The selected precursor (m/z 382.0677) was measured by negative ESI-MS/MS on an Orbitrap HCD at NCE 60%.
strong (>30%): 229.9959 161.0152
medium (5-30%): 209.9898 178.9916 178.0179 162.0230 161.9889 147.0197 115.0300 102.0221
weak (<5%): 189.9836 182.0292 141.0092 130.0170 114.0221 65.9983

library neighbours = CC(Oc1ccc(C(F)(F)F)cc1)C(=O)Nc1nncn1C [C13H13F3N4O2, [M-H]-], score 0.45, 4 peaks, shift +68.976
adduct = [M-H]-
formula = C16H15F2N3O4S
fragments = 178.9916 C7H3N2O2S-; 161.9889 C7H2N2OS-; 161.0152 C8H2FN2O-; 115.0300 C7H3N2-; 102.0221 C6H2N2-
name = pantoprazole
smiles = COc1ccnc(C[S+]([O-])c2nc3ccc(OC(F)F)cc3[nH]2)c1OC
